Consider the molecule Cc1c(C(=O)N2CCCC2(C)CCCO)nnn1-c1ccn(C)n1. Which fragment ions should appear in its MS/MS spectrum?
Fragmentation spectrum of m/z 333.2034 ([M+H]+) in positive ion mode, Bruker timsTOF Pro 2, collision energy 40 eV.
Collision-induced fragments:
162.0670 (int. 100)
164.0828 (int. 81)
136.0879 (int. 61)
109.0768 (int. 53)
134.0722 (int. 53)
122.0723 (int. 42)
124.0877 (int. 37)
121.0404 (int. 33)
Ion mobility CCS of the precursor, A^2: 183.1
